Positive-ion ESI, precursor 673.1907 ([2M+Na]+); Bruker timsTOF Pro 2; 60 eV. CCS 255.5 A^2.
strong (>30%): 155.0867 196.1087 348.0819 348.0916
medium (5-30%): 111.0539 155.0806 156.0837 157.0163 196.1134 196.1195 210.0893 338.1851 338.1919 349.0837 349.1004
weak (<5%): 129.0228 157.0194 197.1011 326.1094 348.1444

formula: C16H15N5OS
fragments: 157.0194 C4H5N4OS+, 129.0228 C3H5N4S+
groups: amide; thioether; benzene ring
smiles: Nc1nnc(SCC(=O)Nc2ccc(-c3ccccc3)cc2)[nH]1
